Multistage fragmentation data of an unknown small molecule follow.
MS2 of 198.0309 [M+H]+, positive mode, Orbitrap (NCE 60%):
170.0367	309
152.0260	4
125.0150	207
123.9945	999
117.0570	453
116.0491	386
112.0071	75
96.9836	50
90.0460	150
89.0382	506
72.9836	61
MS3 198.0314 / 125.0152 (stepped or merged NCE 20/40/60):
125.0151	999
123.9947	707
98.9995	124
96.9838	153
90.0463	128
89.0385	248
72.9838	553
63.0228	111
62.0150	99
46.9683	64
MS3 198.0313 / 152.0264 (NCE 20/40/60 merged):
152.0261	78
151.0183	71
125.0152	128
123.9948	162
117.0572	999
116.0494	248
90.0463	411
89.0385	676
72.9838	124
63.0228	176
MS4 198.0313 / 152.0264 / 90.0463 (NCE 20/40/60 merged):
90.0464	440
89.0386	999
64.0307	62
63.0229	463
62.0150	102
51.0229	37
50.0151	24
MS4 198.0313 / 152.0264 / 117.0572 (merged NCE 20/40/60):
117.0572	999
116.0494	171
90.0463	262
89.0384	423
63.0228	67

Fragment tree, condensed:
C9H9ClNO2+, minus CH2O2 gives C8H7ClN+, minus Cl gives C8H7N+
1. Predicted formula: C9H8ClNO2
2. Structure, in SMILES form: O=C(O)c1cc(C2CC2)c(Cl)cn1
